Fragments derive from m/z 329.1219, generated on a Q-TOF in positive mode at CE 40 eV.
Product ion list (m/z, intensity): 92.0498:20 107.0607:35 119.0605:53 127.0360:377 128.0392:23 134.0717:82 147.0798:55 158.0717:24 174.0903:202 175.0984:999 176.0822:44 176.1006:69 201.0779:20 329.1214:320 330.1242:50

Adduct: [M+H]+
Neutral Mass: 328.1136
Precursor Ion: C17H15F2N4O+
Fragments: 127.0360 C7H5F2+
Formula: C17H14F2N4O
Rdbe: 12
Groups: amide; benzene ring; aryl fluoride
Smiles: Cc1nc(-c2cccc(NC(=O)Cc3cc(F)ccc3F)c2)n[nH]1
